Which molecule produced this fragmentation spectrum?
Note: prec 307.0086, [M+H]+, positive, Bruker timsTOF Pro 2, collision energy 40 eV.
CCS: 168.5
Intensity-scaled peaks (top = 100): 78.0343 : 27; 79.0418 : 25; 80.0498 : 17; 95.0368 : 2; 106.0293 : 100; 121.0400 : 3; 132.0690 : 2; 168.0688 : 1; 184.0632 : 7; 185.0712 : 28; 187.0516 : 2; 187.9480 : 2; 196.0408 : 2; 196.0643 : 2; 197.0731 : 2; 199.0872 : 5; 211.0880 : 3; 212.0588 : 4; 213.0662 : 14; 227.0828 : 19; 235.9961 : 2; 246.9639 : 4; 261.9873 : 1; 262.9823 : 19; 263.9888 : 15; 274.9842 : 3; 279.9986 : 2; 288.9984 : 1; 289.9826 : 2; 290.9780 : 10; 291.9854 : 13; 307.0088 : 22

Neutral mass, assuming [M+H]+: 307.0086 - 1.0073 = 306.0013 Da.
The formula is C13H11BrN2O2 (+3.1 ppm, RDBE 9).
Product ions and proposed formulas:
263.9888 C11H9BrN2O+, loss of C2H3O
262.9823 C11H8BrN2O+, loss of C2H4O
227.0828 C13H11N2O2+, loss of hydrogen bromide (BrH)
213.0662 C12H9N2O2+, loss of CH3Br
185.0712 C11H9N2O+, loss of C2H3BrO
106.0293 C6H4NO+, loss of C7H8BrNO
80.0498 C5H6N+, loss of C8H6BrNO2
79.0418 C5H5N+, loss of C8H7BrNO2
78.0343 C5H4N+, loss of C8H8BrNO2
Fragment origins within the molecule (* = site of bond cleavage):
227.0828 *c1ccc(NC(=O)c2cccnc2)cc1OC
213.0662 *Oc1cc(NC(=O)c2cccnc2)ccc1*
106.0293 *C(=O)c1cccnc1
80.0498 *c1cccnc1
Note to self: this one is COc1cc(NC(=O)c2cccnc2)ccc1Br, C13H11BrN2O2.
